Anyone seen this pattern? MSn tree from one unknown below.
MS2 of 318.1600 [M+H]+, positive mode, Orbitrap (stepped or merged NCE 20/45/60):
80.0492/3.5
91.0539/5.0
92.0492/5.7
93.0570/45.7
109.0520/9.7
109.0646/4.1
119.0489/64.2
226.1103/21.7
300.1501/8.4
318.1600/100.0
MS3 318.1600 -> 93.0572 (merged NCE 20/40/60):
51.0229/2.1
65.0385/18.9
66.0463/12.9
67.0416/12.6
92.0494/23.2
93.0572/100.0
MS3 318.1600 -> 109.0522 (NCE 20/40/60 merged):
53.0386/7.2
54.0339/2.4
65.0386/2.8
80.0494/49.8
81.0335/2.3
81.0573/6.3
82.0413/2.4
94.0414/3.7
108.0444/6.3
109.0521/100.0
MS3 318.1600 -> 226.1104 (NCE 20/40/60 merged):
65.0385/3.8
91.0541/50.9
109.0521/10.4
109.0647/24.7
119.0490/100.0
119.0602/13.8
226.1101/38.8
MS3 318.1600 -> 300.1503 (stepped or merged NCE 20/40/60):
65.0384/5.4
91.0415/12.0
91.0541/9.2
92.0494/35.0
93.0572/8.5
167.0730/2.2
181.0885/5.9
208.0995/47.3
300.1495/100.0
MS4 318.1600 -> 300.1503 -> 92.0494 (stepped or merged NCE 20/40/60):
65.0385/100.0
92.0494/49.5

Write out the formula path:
C20H20N3O+ -(C14H13N2O)-> C6H7N+
C20H20N3O+ -(C6H6N)-> C14H14N2O+
C20H20N3O+ -(H2O)-> C20H18N3+ -(C14H12N2)-> C6H6N+
Composition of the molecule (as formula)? C20H19N3O. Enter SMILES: Cc1cccc(C(=O)Nc2ccc(NCc3cccnc3)cc2)c1. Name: 3-Methyl-N-(4-((pyridin-3-ylmethyl)amino)phenyl)benzamide.
